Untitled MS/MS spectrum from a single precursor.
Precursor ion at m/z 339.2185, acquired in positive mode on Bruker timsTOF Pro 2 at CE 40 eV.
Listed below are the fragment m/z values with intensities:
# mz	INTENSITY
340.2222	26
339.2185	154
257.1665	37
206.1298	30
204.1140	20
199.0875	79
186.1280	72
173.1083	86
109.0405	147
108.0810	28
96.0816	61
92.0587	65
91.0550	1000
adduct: [M+H]+
formula: C20H26N4O
smiles: Cn1cncc1C(=O)N1CC2(C)CN(Cc3ccccc3)CC2(C)C1
